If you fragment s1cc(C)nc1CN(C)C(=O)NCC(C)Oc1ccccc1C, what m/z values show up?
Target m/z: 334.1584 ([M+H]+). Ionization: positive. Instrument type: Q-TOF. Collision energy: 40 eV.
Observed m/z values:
HIGH at m/z 100.0217 [C4H6NS+], 112.0218 [C5H6NS+].
MID at m/z 143.0642 [C6H11N2S+].
LOW at m/z 72.0029.
CCS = 178.1
